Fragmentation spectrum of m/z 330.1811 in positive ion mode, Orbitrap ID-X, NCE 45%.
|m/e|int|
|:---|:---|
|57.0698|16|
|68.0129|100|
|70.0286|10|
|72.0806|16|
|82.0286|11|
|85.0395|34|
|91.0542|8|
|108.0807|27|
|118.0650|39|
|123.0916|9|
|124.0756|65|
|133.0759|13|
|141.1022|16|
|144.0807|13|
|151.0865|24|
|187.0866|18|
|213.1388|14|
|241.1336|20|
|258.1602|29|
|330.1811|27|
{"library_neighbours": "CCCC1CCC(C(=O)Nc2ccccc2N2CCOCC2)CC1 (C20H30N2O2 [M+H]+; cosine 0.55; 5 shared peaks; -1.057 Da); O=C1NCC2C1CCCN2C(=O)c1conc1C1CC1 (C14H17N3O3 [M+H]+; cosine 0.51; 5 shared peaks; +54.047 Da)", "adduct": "[M+H]+", "formula": "C18H23N3O3", "precursor_ion": "C18H24N3O3+", "diagnostic_ions": "57.0698 = butyl cation", "smiles": "CCCCNc1cc(=O)n(-c2ccccc2C)nc1C(=O)OCC"}
